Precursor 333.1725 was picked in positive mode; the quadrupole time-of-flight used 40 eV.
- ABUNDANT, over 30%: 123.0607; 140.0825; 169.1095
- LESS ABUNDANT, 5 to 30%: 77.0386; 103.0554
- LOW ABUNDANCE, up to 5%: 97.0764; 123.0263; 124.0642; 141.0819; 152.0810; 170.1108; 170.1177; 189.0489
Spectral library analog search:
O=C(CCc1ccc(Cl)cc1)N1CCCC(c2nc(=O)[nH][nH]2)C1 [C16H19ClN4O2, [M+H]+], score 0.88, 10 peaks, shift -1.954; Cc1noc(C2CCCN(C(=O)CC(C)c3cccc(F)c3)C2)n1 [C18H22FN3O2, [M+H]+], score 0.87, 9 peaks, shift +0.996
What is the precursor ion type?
[M+H]+
Proposed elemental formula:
C17H21FN4O2
Which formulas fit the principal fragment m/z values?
123.0607 C8H8F+; 77.0386 C6H5+
Is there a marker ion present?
77.0386 = phenyl
Compound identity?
5-{1-[3-(4-fluorophenyl)butanoyl]piperidin-3-yl}-2,3-dihydro-1H-1,2,4-triazol-3-one
Predicted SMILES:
CC(CC(=O)N1CCCC(c2nc(=O)[nH][nH]2)C1)c1ccc(F)cc1
